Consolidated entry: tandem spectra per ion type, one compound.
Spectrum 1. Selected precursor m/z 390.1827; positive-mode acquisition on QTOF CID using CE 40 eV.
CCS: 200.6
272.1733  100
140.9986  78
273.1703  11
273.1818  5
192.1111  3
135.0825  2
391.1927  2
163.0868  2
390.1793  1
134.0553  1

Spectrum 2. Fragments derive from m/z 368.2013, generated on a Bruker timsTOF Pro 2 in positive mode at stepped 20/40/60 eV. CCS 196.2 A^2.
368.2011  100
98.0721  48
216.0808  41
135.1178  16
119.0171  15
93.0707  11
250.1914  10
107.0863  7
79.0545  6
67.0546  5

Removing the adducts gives 367.1935 from 390.1827 as [M+Na]+; 367.1940 from 368.2013 as [M+H]+.
- MolecularFormula: C18H29N3O3S
- Which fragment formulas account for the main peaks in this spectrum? from the [M+H]+ precursor, 250.1914 C14H24N3O+, 135.1178 C10H15+, 119.0171 C4H7O2S+, 98.0721 C4H8N3+, 93.0707 C7H9+
- Record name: 4-cyclohexyl-N-[1-(1,1-dioxo-1lambda6-thiolan-3-yl)-3-methyl-1H-pyrazol-5-yl]butanamide
- Inferred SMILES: C1CCC(CCCC(=O)Nc2cc(C)nn2C2CCS(=O)(=O)C2)CC1
